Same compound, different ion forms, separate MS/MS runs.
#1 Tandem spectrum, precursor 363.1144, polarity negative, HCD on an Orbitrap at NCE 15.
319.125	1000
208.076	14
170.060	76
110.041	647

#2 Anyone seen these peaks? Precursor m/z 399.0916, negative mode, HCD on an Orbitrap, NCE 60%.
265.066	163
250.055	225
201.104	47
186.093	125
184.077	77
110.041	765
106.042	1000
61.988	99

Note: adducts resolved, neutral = 364.1217 from 363.1144 as [M-H]-; 364.1222 from 399.0916 as [M+Cl]-.
{"formula": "C21H17FN2O3", "fragments": "from the [M-H]- precursor, 319.125 C20H16FN2O-; 170.060 C11H8NO-; 110.041 C6H5FN-", "smiles": "O=C(NCC1CN(c2ccc(F)cc2)C(=O)O1)c1cccc2ccccc12"}
